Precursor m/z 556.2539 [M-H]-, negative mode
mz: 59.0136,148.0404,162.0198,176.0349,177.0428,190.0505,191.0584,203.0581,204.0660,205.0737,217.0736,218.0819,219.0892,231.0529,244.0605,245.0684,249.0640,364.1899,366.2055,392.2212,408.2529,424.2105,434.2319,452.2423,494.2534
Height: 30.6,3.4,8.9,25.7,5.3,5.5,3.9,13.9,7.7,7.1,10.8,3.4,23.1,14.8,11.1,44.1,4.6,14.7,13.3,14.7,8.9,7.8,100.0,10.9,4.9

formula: C30H39NO9
precursor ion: C30H38NO9-
fragments: 434.2319 C27H32NO4-; 392.2212 C25H30NO3-; 364.1899 C23H26NO3-; 176.0349 C9H6NO3-; 59.0136 C2H3O2-
class: Amino acids, peptides, and analogues
smiles: CC(=O)OC1CCC2(C)C(CCC(C)C23Cc2c(O)cc4c(c2O3)CN(C(CCC(=O)O)C(=O)O)C4=O)C1(C)C
instrument: Orbitrap ID-X
collision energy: NCE 60%
